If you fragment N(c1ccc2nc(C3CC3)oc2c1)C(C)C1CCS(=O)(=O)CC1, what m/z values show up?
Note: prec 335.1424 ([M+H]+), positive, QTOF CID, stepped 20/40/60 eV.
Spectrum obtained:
80.050 (6), 95.086 (13, C7H11+), 159.065 (15), 161.066 (6, C7H13O2S+), 174.080 (15, C10H10N2O+), 175.087 (16, C10H11N2O+), 187.087 (20, C11H11N2O+), 335.143 (100, C17H23N2O3S+)
CCS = 189.3
